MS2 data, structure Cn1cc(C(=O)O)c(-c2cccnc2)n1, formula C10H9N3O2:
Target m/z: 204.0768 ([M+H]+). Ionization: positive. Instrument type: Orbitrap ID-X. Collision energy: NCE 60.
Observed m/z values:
#m/z|intensity|assignment
96.0440|202|
103.0538|224|
104.0491|168|
105.0443|592|
117.0569|999|
130.0648|496|
160.0866|207|C9H10N3+
186.0659|465|C10H8N3O+
